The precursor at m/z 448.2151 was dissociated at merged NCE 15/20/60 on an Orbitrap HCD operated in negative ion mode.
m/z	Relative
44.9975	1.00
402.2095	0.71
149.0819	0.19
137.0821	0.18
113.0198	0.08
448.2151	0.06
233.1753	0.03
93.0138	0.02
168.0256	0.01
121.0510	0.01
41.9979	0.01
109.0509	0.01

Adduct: [M+HCOO]-
Formula: C21H27F2N5O
Smiles: c1(CNC(=O)CCC2CCCN(c3cc(NCC)ncn3)C2)cc(F)cc(F)c1
